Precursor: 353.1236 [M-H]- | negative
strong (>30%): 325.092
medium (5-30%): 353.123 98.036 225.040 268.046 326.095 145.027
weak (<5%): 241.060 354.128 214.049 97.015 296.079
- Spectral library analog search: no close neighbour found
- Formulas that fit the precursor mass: C16H17F3N4O2 (+1.5 ppm), C19H19FN4S (-1.6 ppm), C17H22O8 (-1.7 ppm), C12H13F3N10 (+9.0 ppm), C14H19FN6O2S (+9.8 ppm); 84 CHNOPSFCl formulas within 10 ppm
- Elemental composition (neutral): C16H17F3N4O2
- Note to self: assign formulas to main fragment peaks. 325.092 C14H12F3N4O2-; 145.027 C7H4F3-; 98.036 C3H4N3O-
- NEUTRAL_LOSSES: C2H4 (ethylene) to 325.092
- Structural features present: amide, benzene ring, trifluoromethyl
- Structure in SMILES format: FC(F)(F)c1cccc(C2(NC(=O)Cn3ncn(C)c3=O)CCC2)c1
- Instrument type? Bruker timsTOF Pro 2
- Collision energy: 20/40/60 eV combined
- CCS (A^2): 178.7
